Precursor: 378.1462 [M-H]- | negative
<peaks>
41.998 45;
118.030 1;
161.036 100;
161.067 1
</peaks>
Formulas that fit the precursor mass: C14H26F4NO4P (-0.2 ppm), C21H21N3O4 (+0.7 ppm), C22H17N7 (-2.8 ppm), C16H21F4N3O3 (+4.1 ppm), C11H28ClFN5O4P (-4.4 ppm); 46 CHNOPSFCl formulas within 5 ppm
What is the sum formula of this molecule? C21H21N3O4
Contained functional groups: amide, methoxy, benzene ring, pyrimidine
SMILES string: COc1cccc(C2(NC(=O)CCn3c(=O)[nH]c(=O)c4ccccc43)CC2)c1
Instrument: Orbitrap ID-X
Collision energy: NCE 60%
